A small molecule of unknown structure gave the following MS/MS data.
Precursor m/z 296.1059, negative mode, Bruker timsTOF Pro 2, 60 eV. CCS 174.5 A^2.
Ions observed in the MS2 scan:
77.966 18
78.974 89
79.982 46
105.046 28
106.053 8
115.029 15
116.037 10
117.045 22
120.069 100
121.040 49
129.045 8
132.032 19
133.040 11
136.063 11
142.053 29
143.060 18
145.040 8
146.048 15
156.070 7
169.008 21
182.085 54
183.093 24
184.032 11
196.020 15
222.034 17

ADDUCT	[M-H]-
FORMULA	C13H19N3O3S
SMILES	CNc1ccc(S(N)(=O)=O)cc1NC(=O)C1CC1(C)C
